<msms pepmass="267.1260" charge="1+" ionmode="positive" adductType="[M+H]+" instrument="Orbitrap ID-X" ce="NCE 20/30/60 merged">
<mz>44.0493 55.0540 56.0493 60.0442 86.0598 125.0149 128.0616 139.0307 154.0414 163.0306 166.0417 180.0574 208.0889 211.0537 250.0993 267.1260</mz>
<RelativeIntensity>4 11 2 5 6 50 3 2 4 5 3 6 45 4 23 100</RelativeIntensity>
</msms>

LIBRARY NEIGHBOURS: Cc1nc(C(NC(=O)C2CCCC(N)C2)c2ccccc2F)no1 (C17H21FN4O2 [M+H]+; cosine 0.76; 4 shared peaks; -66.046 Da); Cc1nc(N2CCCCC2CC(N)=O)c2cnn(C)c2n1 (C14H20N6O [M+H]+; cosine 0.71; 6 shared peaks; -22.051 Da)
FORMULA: C14H19ClN2O
SMILES: CC(=O)NC1CCNC(Cc2ccc(Cl)cc2)C1
